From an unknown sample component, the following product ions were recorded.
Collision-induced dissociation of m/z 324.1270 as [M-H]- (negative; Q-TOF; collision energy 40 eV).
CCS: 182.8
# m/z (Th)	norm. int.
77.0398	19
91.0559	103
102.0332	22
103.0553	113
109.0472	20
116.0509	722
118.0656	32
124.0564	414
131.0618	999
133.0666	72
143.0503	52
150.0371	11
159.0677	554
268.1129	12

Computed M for [M-H]-: 324.1270 + 1.0073 = 325.1343
Taking C17H16FN5O from the 39 candidates at 10 ppm (+1.2 ppm error, RDBE 12).
My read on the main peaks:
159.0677 C8H7N4-, loss of C9H8FNO
133.0666 C9H9O-, loss of C8H6FN5
124.0564 C7H7FN-, loss of C10H8N4O
118.0656 C8H8N-, loss of C9H7FN4O
116.0509 C8H6N-, loss of C9H9FN4O
Assign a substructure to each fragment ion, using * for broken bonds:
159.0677 *n1nnc(-c2ccccc2C)n1
124.0564 *Nc1ccc(C)c(F)c1
The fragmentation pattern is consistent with Cc1ccc(NC(=O)Cn2nnc(-c3ccccc3C)n2)cc1F, formula C17H16FN5O.
